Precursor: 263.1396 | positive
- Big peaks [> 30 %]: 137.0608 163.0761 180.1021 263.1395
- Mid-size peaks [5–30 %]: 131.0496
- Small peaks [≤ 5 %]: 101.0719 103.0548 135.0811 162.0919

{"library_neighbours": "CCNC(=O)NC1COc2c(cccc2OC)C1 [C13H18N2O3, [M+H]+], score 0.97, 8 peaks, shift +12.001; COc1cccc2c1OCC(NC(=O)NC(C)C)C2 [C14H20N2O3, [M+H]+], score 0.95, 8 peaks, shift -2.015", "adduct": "[M+H]+", "candidate_formulas": "C7H18N8OS (-0.4 ppm), C14H18N2O3 (+2.2 ppm), C9H19ClN6O (+5.5 ppm), C8H19N6O2P (+6.2 ppm), C12H15FN6 (-7.2 ppm); 13 CHNOPSFCl formulas within 10 ppm", "formula": "C14H18N2O3", "groups": "methoxy; urea; benzene ring", "smiles": "C=CCNC(=O)NC1COc2c(cccc2OC)C1", "instrument": "Bruker timsTOF Pro 2", "collision_energy": "20 eV", "ccs": "155.4"}
